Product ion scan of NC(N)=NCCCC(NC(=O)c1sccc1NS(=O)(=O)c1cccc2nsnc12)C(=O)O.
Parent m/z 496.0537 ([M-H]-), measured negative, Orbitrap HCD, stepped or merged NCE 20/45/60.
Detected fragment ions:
| m/z | rel. int. | ion |
|---|---|---|
| 57.9753 | 3 |  |
| 114.0557 | 5 | C5H8NO2- |
| 131.0822 | 9 |  |
| 135.0019 | 16 | C6H3N2S- |
| 150.9967 | 10 | C6H3N2OS- |
| 153.0124 | 15 | C6H5N2OS- |
| 156.0774 | 3 | C6H10N3O2- |
| 173.1038 | 3 | C6H13N4O2- |
| 198.9636 | 8 | C6H3N2O2S2- |
| 199.0833 | 6 | C7H11N4O3- |
| 229.9843 | 11 |  |
| 232.0000 | 25 |  |
| 288.0133 | 3 |  |
| 295.9618 | 5 | C10H6N3O2S3- |
| 338.9672 | 4 | C11H7N4O3S3- |
| 410.0406 | 4 |  |
| 435.0354 | 3 | C16H15N6O3S3- |
| 452.0630 | 3 | C16H18N7O3S3- |
| 496.0520 | 100 | C17H18N7O5S3- |
